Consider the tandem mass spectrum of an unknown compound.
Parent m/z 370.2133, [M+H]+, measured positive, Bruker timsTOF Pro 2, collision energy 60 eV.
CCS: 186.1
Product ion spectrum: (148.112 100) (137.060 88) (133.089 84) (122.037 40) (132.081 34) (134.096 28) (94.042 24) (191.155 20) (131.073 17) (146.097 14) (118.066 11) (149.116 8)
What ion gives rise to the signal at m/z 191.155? C12H19N2+
Formula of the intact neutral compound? C21H27N3O3
Degrees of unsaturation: 10
Please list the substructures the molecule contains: phenol; methoxy; aniline nitrogen; urea; benzene ring; piperazine
SMILES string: COc1cc(CNC(=O)N2CCN(c3cccc(C)c3C)CC2)ccc1O
What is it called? 4-(2,3-dimethylphenyl)-N-[(4-hydroxy-3-methoxyphenyl)methyl]piperazine-1-carboxamide
